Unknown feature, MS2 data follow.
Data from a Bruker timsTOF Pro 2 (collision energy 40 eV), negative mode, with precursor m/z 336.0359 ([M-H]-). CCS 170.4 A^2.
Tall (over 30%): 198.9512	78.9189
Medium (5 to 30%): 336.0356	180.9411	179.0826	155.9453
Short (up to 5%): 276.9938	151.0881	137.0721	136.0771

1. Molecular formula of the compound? C14H16BrN3O2
2. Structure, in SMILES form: O=C1CC2(NC(=O)c3cncc(Br)c3)CCCCC2N1
3. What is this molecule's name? rac-N-[(3aR,7aS)-2-oxo-octahydro-1H-indol-3a-yl]-5-bromopyridine-3-carboxamide
